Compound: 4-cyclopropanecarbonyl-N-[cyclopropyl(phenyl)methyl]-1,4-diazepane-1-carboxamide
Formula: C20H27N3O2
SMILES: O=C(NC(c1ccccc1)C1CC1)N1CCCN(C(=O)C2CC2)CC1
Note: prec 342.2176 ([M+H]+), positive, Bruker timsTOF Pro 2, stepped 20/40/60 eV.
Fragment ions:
above 30% of base peak: m/z 91.055 [C7H7+], 131.086 [C10H11+]
5-30%: m/z 116.062 [C9H8+], 129.070 [C10H9+]
below 5%: m/z 103.055 [C8H7+], 115.055 [C9H7+]
Ion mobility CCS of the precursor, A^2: 179.2
